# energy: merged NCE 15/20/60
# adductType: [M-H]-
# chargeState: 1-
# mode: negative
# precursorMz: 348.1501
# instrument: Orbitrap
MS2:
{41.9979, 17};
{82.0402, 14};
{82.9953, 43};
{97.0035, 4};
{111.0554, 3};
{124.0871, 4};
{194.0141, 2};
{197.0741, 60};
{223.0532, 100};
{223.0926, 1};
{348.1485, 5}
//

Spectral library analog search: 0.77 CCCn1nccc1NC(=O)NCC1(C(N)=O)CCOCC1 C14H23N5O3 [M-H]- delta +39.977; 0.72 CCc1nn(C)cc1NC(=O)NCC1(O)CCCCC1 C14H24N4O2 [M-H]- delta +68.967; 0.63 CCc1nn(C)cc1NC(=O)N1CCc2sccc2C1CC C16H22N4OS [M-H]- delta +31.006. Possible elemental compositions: C16H23N5O2S (+0.4 ppm), C16H20F5N3 (-1.0 ppm), C13H27ClF3N3S (+2.1 ppm), C9H26ClFN7O2P (+4.5 ppm), C15H28ClN3O2S (-4.9 ppm); 27 CHNOPSFCl formulas within 5 ppm. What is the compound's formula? C16H23N5O2S. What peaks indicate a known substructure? 41.9979 = cyanate. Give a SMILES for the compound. C(CC)n1nccc1NC(=O)NC(CC)C(=O)NCc1cccs1.
